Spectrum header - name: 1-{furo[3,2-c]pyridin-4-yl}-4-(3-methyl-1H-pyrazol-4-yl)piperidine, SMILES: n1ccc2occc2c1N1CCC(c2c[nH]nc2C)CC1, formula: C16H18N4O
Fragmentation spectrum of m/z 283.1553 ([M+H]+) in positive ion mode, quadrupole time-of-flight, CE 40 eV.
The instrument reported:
ProductMz | norm. int.
--- | ---
118.0289 | 9
119.0607 | 6
121.0761 | 8
147.0558 | 100
173.0713 | 25
199.0870 | 5
201.1020 | 13
283.1561 | 9
Collision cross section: 169.2
